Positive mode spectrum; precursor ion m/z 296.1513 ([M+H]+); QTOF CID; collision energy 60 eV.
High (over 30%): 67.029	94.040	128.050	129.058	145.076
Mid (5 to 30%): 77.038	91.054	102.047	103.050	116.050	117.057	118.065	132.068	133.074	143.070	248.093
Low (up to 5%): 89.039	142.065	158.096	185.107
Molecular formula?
C16H17N5O
Proposed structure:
c1cnc(N)c(C(=O)Nc2ccc3c(ccn3CCC)c2)n1
Best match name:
3-amino-N-(1-propyl-1H-indol-5-yl)pyrazine-2-carboxamide
